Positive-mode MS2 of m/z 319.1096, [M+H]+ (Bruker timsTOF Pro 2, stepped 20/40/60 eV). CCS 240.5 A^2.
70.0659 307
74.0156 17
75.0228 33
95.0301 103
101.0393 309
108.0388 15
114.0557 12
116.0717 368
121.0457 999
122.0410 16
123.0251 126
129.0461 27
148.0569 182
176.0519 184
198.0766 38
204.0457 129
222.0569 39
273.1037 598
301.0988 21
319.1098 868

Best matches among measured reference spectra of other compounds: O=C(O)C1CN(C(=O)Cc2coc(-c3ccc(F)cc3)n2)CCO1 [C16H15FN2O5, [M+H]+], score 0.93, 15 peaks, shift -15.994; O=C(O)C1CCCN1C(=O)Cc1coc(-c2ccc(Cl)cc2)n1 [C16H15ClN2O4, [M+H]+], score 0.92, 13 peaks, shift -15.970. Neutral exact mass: 318.1016. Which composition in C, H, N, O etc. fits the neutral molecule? C16H15FN2O4. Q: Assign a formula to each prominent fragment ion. 273.1037 C15H14FN2O2+; 116.0717 C5H10NO2+; 70.0659 C4H8N+. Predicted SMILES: O=C(O)C1CCCN1C(=O)Cc1coc(-c2ccc(F)cc2)n1. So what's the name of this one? 1-{2-[2-(4-fluorophenyl)-1,3-oxazol-4-yl]acetyl}pyrrolidine-2-carboxylic acid.
